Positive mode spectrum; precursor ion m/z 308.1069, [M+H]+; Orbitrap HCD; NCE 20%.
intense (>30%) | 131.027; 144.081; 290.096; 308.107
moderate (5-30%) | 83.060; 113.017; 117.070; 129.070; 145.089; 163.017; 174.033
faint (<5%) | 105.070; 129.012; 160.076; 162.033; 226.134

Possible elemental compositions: C14H17N3O3S (+1.8 ppm), C13H22ClNO3S (-4.1 ppm), C9H18ClN7OS (+4.6 ppm); 25 CHNOPSFCl formulas within 5 ppm. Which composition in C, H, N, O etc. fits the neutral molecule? C14H17N3O3S. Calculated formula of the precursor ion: C14H18N3O3S+. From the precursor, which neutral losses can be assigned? H2O (water) to 290.096. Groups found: sulfonamide; benzene ring; imidazole. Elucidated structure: Cn1cnc(S(=O)(=O)NCC2Cc3ccccc3CO2)c1.
